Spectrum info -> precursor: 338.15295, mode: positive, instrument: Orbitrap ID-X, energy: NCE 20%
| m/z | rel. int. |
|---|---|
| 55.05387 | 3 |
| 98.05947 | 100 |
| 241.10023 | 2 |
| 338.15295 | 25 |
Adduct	[M+H]+
Formula	C16H23N3O3S
Precursor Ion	C16H24N3O3S+
Fragments	98.05947 C5H8NO+; 55.05387 C4H7+
Name	pyrrolidin-1-yl(4-tosylpiperazin-1-yl)methanone
Smiles	Cc1ccc(S(=O)(=O)N2CCN(C(=O)N3CCCC3)CC2)cc1
